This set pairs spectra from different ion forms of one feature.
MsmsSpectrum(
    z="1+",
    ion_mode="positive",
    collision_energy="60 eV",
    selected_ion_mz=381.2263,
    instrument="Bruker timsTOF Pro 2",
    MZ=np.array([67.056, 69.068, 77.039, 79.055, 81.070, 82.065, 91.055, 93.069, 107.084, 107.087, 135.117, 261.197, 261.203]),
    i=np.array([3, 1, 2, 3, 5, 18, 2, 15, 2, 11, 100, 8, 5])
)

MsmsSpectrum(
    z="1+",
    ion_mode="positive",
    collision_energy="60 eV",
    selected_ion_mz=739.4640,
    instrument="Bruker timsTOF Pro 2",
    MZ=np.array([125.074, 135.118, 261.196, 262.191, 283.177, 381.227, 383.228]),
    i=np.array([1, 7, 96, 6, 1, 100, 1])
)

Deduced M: 358.2371 from 381.2263 as [M+Na]+; 358.2374 from 739.4640 as [2M+Na]+.
FORMULA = C20H30N4O2
FRAGMENTS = from the [M+Na]+ precursor, 261.197 C16H25N2O+, 135.117 C10H15+, 107.087 C8H11+, 93.069 C7H9+, 82.065 C5H8N+
SMILES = CCc1nc(C2CCCN2CC(=O)NC2C3CC4CC(C3)CC2C4)no1
